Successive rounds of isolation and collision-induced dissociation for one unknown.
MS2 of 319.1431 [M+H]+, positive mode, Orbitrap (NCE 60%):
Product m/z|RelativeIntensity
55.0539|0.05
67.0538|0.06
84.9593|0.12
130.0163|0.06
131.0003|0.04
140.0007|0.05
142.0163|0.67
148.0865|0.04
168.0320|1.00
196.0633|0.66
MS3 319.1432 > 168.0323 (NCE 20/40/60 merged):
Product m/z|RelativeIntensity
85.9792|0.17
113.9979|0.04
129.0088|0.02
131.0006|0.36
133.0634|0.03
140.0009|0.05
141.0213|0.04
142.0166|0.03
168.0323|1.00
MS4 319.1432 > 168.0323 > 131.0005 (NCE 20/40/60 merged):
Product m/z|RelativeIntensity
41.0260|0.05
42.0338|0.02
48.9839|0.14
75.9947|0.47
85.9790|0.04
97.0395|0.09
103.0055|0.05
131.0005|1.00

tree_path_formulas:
C15H20ClN6+ -(C8H13N3)-> C7H7ClN3+
formula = C15H19ClN6
smiles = Cc1cnc(N(C)C2CCCN(c3ncc(Cl)cn3)C2)nc1
